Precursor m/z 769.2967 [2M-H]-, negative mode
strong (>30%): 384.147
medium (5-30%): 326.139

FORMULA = C21H23NO6
PRECURSOR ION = C42H45N2O12-
GROUPS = carboxylic acid; amide; benzene ring
SMILES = c1ccc2c(c1)C(NC(=O)c1ccc(OCC(=O)O)c(OCC)c1)CCCO2
INSTRUMENT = Bruker timsTOF Pro 2
COLLISION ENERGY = 20 eV
CCS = 268.4
